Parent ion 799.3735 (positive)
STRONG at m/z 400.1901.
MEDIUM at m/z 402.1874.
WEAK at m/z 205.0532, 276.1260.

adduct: [2M+H]+
neutral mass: 399.1826
formula: C21H26ClN5O
smiles: CC1(C)Cc2c(cnn2-c2ccccc2Cl)CN(C(=O)C(N)CCCC#N)C1
instrument: Bruker timsTOF Pro 2
collision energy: 40 eV
ccs: 275.3
